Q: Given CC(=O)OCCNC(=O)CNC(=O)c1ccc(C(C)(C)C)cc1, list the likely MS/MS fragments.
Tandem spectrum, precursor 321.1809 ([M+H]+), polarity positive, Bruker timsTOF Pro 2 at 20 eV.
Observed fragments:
strong (>30%): 161.097 218.118
medium (5-30%): 104.071 190.124 261.160
weak (<5%): 87.044
Ion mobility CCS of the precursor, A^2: 187.4
